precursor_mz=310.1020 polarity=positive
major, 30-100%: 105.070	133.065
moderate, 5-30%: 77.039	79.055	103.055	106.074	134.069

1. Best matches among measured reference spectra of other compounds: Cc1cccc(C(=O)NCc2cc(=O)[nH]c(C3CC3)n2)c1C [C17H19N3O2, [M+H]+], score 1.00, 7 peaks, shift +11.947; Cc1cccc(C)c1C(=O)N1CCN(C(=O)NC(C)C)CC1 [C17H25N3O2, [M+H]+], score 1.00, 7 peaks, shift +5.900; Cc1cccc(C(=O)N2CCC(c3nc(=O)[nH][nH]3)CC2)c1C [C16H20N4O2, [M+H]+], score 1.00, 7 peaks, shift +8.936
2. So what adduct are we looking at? [M+H]+
3. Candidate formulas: C9H19F3NO5P (-1.8 ppm), C17H15N3OS (+3.7 ppm), C19H16ClNO (+8.7 ppm), C7H16F4N5O2P (-9.9 ppm); 48 CHNOPSFCl formulas within 10 ppm
4. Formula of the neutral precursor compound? C17H15N3OS
5. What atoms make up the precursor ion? C17H16N3OS+
6. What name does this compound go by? 2,5-dimethyl-N-(3-phenyl-1,2,4-thiadiazol-5-yl)benzamide
7. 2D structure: Cc1ccc(C)c(C(=O)Nc2nc(-c3ccccc3)ns2)c1
8. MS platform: Bruker timsTOF Pro 2
9. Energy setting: 40 eV
10. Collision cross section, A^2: 175.4
